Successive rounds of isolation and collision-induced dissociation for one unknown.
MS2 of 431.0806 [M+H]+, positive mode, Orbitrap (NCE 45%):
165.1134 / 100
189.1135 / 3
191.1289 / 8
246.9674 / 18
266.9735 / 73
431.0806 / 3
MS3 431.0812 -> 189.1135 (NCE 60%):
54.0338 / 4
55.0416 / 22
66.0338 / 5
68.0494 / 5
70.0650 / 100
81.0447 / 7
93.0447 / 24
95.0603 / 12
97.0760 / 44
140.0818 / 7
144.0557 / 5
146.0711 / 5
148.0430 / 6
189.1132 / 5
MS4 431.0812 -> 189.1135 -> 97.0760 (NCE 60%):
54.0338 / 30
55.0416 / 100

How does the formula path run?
C16H19BrF3N6+ -(C6H6BrF3N2)-> C10H13N4+
{"formula": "C16H18BrF3N6", "name": "2-{4-[5-bromo-3-(trifluoromethyl)pyridin-2-yl]piperazin-1-yl}-N,N-dimethylpyrimidin-4-amine", "smiles": "CN(C)c1ccnc(N2CCN(c3ncc(Br)cc3C(F)(F)F)CC2)n1"}
